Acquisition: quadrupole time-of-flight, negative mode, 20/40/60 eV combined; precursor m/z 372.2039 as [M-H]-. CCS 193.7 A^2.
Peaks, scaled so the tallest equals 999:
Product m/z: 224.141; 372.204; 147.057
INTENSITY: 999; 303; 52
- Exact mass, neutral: 373.2114
- Neutral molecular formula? C19H27N5O3
- Translate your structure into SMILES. NC(=O)Nc1ccc(CNC(=O)C2CCN(C(=O)N3CCCC3)CC2)cc1
